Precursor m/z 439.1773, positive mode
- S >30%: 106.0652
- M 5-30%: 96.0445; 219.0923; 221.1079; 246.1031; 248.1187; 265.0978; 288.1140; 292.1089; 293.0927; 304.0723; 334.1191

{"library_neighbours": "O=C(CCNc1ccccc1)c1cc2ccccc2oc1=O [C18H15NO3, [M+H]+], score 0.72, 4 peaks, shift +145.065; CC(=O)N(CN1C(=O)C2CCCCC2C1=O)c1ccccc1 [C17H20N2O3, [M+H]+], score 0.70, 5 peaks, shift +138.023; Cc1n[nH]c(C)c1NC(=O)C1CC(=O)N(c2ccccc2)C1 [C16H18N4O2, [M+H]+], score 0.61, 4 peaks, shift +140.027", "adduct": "[M+H]+", "formula": "C26H22N4O3", "fragments": "334.1191 C19H16N3O3+, 292.1089 C17H14N3O2+, 288.1140 C18H14N3O+, 265.0978 C16H13N2O2+, 221.1079 C15H13N2+, 219.0923 C15H11N2+, 106.0652 C7H8N+, 96.0445 C5H6NO+", "groups": "carboxylic acid; benzene ring; pyridine", "smiles": "Cc1onc(C)c1-c1cnc2c(-c3ccc(C(=O)O)cc3)cn(C(C)c3ccccn3)c2c1", "instrument": "Orbitrap ID-X", "collision_energy": "60% (normalized)"}
